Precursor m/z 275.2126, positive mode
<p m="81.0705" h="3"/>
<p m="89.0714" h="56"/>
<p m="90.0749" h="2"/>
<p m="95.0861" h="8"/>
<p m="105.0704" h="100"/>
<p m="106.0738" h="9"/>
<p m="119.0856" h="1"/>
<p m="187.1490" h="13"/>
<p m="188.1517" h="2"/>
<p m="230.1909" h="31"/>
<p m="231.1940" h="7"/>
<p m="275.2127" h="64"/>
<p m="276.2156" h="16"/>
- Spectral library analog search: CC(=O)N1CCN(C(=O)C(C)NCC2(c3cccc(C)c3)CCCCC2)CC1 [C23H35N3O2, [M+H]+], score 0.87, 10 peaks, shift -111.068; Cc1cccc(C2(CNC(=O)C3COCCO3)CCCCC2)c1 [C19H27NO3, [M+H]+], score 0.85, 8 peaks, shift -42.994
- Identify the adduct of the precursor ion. [M+H]+
- Which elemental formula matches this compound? C17H26N2O
- Structure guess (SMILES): C1CCC(CNC(C)C(N)=O)(c2cccc(C)c2)CC1
- Which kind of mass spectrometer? Bruker timsTOF Pro 2
- Which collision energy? 20 eV
- Collision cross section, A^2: 169.7
